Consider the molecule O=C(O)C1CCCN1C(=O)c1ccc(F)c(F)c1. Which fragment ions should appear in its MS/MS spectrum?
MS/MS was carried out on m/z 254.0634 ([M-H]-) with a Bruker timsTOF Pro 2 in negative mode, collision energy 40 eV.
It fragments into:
113.021 ... 1000 C6H3F2-
93.015 ... 265 C6H2F-
180.027 ... 169 C9H4F2NO-
141.016 ... 53 C7H3F2O-
73.008 ... 47 C6H-
96.046 ... 47 C5H6NO-
182.042 ... 28 C9H6F2NO-
CCS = 154.1
